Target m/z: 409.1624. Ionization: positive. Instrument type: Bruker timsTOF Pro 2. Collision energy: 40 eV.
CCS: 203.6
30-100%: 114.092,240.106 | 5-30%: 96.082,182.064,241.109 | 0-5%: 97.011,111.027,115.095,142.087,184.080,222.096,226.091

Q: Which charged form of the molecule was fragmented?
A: [M+H]+
Q: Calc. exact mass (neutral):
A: 408.1541
Q: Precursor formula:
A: C20H29N2O3S2+
Q: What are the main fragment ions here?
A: 240.106 C12H18NO2S+, 182.064 C9H12NOS+, 114.092 C6H12NO+, 111.027 C6H7S+, 96.082 C6H10N+
Q: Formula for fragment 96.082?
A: C6H10N+
Q: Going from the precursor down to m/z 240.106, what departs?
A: C8H11NOS
Q: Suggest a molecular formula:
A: C20H28N2O3S2
Q: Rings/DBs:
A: 8
Q: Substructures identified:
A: alcohol, tertiary amine, morpholine, thiophene
Q: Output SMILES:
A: OC(CCN1CCOC(c2ccsc2)C1)CN1CCOC(c2ccsc2)C1
Q: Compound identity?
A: 1,4-bis[2-(thiophen-3-yl)morpholin-4-yl]butan-2-ol
